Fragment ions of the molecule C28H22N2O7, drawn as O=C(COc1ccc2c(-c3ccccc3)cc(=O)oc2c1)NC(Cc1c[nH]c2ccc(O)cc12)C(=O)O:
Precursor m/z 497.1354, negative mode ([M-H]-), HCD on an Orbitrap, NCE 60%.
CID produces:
mass/charge  rel. int.
193.0649     7
209.0596     3
237.0548     100
